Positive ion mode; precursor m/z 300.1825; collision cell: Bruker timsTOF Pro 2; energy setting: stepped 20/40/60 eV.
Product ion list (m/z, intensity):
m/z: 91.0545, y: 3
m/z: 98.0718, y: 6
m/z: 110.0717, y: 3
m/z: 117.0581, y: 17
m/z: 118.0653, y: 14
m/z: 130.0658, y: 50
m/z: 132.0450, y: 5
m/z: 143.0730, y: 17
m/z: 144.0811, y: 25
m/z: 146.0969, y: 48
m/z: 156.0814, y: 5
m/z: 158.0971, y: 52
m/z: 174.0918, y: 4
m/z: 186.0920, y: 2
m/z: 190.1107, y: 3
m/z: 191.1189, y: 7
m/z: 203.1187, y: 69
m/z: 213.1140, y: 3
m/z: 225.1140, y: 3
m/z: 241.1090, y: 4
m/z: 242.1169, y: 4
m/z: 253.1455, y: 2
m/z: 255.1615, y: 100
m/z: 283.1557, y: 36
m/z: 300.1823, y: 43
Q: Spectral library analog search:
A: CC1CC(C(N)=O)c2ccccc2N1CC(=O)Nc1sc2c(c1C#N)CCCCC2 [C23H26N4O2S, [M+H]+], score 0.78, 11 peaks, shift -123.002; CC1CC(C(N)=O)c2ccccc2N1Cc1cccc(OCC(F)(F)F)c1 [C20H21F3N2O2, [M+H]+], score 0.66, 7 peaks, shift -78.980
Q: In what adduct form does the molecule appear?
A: [M+H]+
Q: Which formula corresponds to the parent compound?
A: C16H21N5O
Q: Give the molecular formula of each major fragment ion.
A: 283.1557 C16H19N4O+; 255.1615 C15H19N4+; 203.1187 C12H15N2O+; 158.0971 C11H12N+; 146.0969 C10H12N+; 144.0811 C10H10N+; 143.0730 C10H9N+; 130.0658 C9H8N+
Q: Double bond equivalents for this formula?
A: 9
Q: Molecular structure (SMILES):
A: c1(CC)nc(CN2c3ccccc3C(C(N)=O)CC2C)n[nH]1
Q: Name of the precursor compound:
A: 1-[(5-ethyl-1H-1,2,4-triazol-3-yl)methyl]-2-methyl-1,2,3,4-tetrahydroquinoline-4-carboxamide
